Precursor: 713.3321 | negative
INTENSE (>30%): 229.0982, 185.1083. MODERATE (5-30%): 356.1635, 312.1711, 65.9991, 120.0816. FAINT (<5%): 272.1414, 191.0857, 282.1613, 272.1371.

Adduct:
[2M-H]-
What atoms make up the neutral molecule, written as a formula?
C19H23N3O4
Write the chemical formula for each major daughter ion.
356.1635 C19H22N3O4-, 312.1711 C18H22N3O2-, 185.1083 C12H13N2-
Can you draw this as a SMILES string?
Cc1ccc(C)c(-n2ncc(C(=O)N3CCOC(CC(=O)O)C3)c2C)c1
Which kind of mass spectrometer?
Bruker timsTOF Pro 2
Energy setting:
60 eV
Collision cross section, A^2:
259.4
